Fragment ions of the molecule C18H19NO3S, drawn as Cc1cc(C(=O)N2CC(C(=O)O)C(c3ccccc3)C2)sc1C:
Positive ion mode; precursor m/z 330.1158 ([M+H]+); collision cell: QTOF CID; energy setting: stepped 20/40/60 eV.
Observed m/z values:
67.054; 5
111.027; 3
139.022; 100
141.018; 6
174.092; 4
330.116; 10
